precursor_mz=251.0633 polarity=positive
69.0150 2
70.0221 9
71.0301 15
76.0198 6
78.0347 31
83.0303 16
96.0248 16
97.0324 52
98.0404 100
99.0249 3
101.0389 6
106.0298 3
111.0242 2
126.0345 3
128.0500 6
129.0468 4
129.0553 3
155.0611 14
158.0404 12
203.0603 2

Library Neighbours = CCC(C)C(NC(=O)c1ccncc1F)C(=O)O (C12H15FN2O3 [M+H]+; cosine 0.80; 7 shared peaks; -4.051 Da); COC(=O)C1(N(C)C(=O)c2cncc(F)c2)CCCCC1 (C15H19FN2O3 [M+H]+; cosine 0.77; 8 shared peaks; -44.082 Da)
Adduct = [M+H]+
Neutral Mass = 250.0554
Candidate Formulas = C14H12ClFO (-0.2 ppm), C12H8F2N2O2 (+2.6 ppm), C17H11Cl (+4.4 ppm), C9H12ClF5 (+5.0 ppm), C6H11ClN6O3 (-8.4 ppm); 23 CHNOPSFCl formulas within 10 ppm
Formula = C12H8F2N2O2
Rdbe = 9
Smiles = O=C(Nc1cc(O)cc(F)c1)c1ccncc1F
Name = 3-fluoro-N-(3-fluoro-5-hydroxyphenyl)pyridine-4-carboxamide
Instrument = Bruker timsTOF Pro 2
Collision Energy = 60 eV
Ccs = 161.0
